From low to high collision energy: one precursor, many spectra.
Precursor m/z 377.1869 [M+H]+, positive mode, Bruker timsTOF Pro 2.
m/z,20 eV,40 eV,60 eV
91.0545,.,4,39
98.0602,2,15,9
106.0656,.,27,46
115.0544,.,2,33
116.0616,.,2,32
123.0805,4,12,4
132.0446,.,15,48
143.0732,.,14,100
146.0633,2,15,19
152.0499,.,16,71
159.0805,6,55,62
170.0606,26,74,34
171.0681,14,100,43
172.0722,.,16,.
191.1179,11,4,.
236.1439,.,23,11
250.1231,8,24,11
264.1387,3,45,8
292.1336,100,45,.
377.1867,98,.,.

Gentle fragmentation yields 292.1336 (C19H18NO2+) as the main ion, while stronger fragmentation makes 143.0732 (C10H9N+) the main ion.
Based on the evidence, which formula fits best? C23H24N2O3
Resolved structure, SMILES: Cc1ccc2c(CC(=O)Nc3cccc(CN4CCCC4=O)c3)coc2c1C
So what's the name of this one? 2-(6,7-dimethyl-1-benzofuran-3-yl)-N-{3-[(2-oxopyrrolidin-1-yl)methyl]phenyl}acetamide
